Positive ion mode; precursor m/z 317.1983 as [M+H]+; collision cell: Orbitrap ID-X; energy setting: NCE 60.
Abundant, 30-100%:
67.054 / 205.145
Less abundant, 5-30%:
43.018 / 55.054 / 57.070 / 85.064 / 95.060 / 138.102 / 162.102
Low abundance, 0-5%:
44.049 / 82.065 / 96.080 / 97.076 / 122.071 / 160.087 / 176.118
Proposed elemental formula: C17H24N4O2. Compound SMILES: Cc1ccc(N2CC3CN(C(=O)C4CCOCC4)CC3C2)nn1.
